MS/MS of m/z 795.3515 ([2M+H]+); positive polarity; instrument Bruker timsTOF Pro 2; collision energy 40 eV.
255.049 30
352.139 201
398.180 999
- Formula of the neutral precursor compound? C20H28FNO4S
